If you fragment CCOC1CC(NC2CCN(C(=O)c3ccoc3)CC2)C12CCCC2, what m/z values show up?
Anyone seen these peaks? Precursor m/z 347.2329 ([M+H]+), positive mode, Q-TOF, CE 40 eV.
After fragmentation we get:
peak_mz: 77.0386; 79.0542; 81.0700; 91.0542; 95.0129; 97.1014; 107.0858; 109.1013; 124.0399; 125.0967; 164.1441; 178.0867
relative abundance: 13; 100; 7; 10; 53; 6; 25; 5; 5; 5; 13; 20
